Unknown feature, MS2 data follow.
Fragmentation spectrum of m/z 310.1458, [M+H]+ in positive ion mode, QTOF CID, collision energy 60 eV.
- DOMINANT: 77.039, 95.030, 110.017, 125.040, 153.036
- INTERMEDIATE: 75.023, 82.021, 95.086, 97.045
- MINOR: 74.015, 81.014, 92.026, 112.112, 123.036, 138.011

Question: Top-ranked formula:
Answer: C16H20FNO4
Question: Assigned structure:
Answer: c1ccc(C(=O)NC2(C(=O)O)CCC(C)CC2)c(F)c1OC
